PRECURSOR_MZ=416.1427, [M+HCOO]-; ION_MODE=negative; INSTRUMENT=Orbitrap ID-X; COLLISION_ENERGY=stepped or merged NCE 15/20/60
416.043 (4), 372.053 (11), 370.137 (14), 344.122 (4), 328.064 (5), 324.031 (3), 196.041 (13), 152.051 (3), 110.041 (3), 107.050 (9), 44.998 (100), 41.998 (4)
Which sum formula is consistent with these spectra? C20H19F2N3O2. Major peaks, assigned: 370.137 C20H18F2N3O2-; 344.122 C18H16F2N3O2-; 196.041 C12H6NO2-; 152.051 C8H7FNO-; 110.041 C6H5FN-; 41.998 CNO-. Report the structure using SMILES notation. O=C(NC1CCN(c2ccccc2F)C1=O)N1CCc2cc(F)ccc2C1.
